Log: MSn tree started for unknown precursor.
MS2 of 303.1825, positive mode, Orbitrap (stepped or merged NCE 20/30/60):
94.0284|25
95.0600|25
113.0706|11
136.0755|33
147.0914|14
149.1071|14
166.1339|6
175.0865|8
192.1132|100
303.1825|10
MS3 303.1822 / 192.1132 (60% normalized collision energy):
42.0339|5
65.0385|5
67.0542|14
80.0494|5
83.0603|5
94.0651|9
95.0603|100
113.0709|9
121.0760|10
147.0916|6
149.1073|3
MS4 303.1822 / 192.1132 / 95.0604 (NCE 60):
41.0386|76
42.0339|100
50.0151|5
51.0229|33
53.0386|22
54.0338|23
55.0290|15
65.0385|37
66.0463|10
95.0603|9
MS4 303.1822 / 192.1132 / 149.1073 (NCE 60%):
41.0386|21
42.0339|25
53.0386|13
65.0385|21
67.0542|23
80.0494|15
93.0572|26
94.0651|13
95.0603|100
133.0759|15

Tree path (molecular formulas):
C16H23N4O2+, minus C6H9NO gives C10H14N3O+, minus C5H7NO gives C5H7N2+
C16H23N4O2+, minus C6H9NO gives C10H14N3O+, minus CHNO gives C9H13N2+
Adduct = [M+H]+
Formula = C16H22N4O2
Smiles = c1coc(CCNC(=O)N2CCCC(c3cc(C)[nH]n3)C2)c1
